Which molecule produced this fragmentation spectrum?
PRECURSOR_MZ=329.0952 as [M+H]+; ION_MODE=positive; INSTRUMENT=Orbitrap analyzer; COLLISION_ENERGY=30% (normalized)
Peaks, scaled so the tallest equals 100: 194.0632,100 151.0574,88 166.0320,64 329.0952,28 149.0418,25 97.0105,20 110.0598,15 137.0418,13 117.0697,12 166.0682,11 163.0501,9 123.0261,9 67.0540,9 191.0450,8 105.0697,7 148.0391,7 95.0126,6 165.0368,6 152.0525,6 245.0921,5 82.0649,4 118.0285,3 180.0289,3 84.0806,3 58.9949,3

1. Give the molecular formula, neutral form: C17H16N2O3S
2. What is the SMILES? O=C(c1cc(-c2ccco2)on1)N1CCC(c2cccs2)CC1
